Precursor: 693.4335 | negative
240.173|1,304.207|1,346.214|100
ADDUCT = [2M-H]-
FORMULA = C19H29N3O3
FRAGMENTS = 346.214 C19H28N3O3-
SMILES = CC(=O)N1CCN(CCNC(=O)C(C)(C)Cc2ccc(O)cc2)CC1
INSTRUMENT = Bruker timsTOF Pro 2
COLLISION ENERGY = 40 eV
CCS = 271.5
